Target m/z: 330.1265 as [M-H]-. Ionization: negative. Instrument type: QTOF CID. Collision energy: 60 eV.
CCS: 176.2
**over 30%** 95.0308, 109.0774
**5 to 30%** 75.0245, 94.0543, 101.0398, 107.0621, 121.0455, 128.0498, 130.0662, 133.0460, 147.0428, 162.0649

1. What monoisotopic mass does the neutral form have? 331.1332
2. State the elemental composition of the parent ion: C17H17FN3O3-
3. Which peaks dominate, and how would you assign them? 121.0455 C8H6F-; 109.0774 C6H9N2-; 95.0308 C6H4F-
4. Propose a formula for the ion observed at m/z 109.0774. C6H9N2-
5. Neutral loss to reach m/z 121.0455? C9H11N3O3
6. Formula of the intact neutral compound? C17H18FN3O3
7. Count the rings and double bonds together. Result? 10
8. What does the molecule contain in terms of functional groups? carboxylic acid, amide, benzene ring, pyrazole, aryl fluoride
9. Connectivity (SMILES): Cc1nn(C)c(C)c1C(=O)N1CCc2c(F)ccc(C(=O)O)c2C1
10. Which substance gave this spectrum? 5-fluoro-2-(1,3,5-trimethyl-1H-pyrazole-4-carbonyl)-1,2,3,4-tetrahydroisoquinoline-8-carboxylic acid
